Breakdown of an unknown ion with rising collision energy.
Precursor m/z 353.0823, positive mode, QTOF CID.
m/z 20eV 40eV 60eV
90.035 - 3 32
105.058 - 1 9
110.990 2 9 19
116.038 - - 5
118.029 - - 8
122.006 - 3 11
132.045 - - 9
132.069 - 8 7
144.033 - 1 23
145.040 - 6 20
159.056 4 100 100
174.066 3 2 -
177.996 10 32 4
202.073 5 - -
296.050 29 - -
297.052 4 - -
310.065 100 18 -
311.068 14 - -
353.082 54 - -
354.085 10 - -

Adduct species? [M+H]+. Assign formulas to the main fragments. 177.996 C8H4NO2S+, 159.056 C9H7N2O+, 122.006 C6H4NS+, 90.035 C6H4N+. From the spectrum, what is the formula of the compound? C16H12N6O2S. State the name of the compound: N-[3-(1-methyl-1H-1,2,3,4-tetrazol-5-yl)phenyl]-5-(thiophen-2-yl)-1,2-oxazole-3-carboxamide. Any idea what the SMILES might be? Cn1nnnc1-c1cccc(NC(=O)c2cc(-c3cccs3)on2)c1.
